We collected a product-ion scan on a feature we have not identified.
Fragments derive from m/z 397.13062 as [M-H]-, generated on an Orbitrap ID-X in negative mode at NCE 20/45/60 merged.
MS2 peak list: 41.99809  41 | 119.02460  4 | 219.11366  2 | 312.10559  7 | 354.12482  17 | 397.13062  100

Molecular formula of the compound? C23H18N4O3
Any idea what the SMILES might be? c1ccc2c(c1)C(c1ccccc1)CN(C(=O)c1cnc3[nH]c(=O)[nH]c(=O)c3c1)C2
